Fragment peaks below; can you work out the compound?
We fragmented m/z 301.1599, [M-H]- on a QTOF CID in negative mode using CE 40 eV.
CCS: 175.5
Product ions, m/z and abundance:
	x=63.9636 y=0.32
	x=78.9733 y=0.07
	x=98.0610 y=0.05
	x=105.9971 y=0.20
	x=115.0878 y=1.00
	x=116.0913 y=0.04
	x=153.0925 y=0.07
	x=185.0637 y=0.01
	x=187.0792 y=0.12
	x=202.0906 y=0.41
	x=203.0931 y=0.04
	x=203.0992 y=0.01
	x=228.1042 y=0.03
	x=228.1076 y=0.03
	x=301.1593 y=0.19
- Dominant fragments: 202.0906 C9H16NO2S-; 115.0878 C5H11N2O-; 63.9636 O2S-
- Formula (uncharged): C14H26N2O3S
- Functional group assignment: amide; sulfonamide
- Which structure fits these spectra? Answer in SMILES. CCNC(=O)C(C)NS(=O)(=O)CC12CCC(CC1)CC2
